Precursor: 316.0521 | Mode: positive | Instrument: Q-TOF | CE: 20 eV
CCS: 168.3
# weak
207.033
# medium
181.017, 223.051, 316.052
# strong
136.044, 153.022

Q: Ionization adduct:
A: [M+H]+
Q: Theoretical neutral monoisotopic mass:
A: 315.0444
Q: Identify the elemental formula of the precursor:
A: C12H15ClN3O3S+
Q: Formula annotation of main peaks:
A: 181.017 C8H6ClN2O+; 153.022 C7H6ClN2+; 136.044 C4H10NO2S+
Q: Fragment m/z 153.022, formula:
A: C7H6ClN2+
Q: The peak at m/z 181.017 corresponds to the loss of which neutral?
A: C4H9NO2S
Q: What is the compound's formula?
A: C12H14ClN3O3S
Q: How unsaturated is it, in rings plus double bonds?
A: 7
Q: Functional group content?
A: sulfonamide, benzene ring, aryl chloride
Q: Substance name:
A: N-{1-[3-(3-chlorophenyl)-1,2,4-oxadiazol-5-yl]ethyl}ethane-1-sulfonamide
Q: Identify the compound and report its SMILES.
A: CCS(=O)(=O)NC(C)c1nc(-c2cccc(Cl)c2)no1
